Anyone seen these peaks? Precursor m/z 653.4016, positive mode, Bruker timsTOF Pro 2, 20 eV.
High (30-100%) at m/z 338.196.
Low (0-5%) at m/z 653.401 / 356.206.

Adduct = [2M+Na]+
Formula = C17H25N5O
Fragments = 338.196 C17H25N5NaO+
